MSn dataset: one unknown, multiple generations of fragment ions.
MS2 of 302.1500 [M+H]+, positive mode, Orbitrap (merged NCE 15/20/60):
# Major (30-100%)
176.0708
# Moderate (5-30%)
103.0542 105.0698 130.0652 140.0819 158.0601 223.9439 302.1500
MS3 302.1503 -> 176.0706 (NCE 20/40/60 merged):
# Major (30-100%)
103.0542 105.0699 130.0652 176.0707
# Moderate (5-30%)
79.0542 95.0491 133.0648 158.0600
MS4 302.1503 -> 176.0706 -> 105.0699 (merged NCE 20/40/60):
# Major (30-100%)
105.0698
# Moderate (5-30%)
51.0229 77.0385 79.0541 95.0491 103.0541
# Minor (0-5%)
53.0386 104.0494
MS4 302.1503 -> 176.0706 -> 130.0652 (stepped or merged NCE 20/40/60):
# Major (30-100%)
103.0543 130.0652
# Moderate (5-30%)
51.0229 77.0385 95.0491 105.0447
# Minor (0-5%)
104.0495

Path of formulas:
C16H20N3O3+ -(C6H10N2O)-> C10H10NO2+ -(C2HNO2)-> C8H9+
C16H20N3O3+ -(C6H10N2O)-> C10H10NO2+ -(CH2O2)-> C9H8N+
1. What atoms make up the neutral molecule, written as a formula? C16H19N3O3
2. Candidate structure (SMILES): CCc1onc(C)c1NC(=O)N1CCc2ccc(O)cc2C1
